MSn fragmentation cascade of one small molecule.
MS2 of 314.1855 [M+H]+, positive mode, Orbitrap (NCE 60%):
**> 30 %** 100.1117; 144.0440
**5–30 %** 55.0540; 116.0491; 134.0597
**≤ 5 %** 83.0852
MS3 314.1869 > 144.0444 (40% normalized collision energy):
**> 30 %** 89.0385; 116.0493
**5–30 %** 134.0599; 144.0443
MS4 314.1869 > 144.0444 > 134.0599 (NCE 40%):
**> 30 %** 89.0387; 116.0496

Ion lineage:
C18H24N3O2+ -(C9H18N2O)-> C9H6NO+
What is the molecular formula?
C18H23N3O2
Compound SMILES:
CC(NC(=O)c1cc2ccccn2c1)C(=O)N1CCCCC1C
